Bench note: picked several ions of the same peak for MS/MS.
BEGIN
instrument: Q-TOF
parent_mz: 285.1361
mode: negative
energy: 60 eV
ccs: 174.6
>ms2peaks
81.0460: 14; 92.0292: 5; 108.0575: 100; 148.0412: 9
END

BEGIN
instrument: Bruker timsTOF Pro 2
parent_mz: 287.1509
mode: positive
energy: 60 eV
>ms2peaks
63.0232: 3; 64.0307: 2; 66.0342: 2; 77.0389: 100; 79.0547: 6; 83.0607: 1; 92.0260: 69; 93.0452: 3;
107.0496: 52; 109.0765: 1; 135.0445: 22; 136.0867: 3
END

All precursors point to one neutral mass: 286.1434 from 285.1361 as [M-H]-; 286.1436 from 287.1509 as [M+H]+.
1. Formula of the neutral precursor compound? C15H18N4O2
2. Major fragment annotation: from the [M-H]- precursor, 148.0412 C8H6NO2-; 108.0575 C5H6N3-; 81.0460 C4H5N2-
3. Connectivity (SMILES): COc1cccc(C(=O)NCCNc2cncc(C)n2)c1
